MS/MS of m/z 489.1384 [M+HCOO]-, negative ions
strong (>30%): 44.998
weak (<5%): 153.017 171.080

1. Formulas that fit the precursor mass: C19H32Cl2FO4P (+0.6 ppm), C24H25FO5S (-1.1 ppm), C19H20N6O7 (+1.9 ppm), C21H25N4O3PS (+3.8 ppm), C13H21N10O6P (+4.2 ppm); 140 CHNOPSFCl formulas within 5 ppm
2. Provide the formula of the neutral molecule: C24H25FO5S
3. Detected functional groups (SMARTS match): alcohol; benzene ring; thiophene; aryl fluoride
4. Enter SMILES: Cc1ccc(C2OC(CO)C(O)C(O)C2O)cc1Cc1ccc(-c2ccc(F)cc2)s1
5. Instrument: Orbitrap ID-X
6. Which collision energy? NCE 60
